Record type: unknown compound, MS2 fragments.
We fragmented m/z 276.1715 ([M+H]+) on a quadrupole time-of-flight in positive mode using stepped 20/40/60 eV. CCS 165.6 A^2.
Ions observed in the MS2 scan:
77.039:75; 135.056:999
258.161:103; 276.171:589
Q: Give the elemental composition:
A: C15H21N3O2
Q: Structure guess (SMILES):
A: O=C(c1cc2n(n1)CCC2)N1CC2CCC(O)CC2C1
Q: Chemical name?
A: 2-{4H,5H,6H-pyrrolo[1,2-b]pyrazole-2-carbonyl}-octahydro-1H-isoindol-5-ol
